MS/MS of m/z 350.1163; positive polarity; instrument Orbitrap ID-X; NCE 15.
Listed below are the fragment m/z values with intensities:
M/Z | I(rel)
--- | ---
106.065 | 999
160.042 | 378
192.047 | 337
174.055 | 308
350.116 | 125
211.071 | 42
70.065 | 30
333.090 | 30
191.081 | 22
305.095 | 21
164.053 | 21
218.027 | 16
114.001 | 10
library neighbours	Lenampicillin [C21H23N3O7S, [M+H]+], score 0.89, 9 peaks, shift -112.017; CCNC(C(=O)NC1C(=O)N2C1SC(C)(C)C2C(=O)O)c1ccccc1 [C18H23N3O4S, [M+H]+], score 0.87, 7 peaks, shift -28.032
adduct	[M+H]+
formula	C16H19N3O4S
smiles	CC1(C)SC2C(NC(=O)C(N)c3ccccc3)C(=O)N2C1C(=O)O
name	Ampicillin
reported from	Streptomyces niveus, Streptomyces koyangensis, Streptomyces hygroscopicus, among others
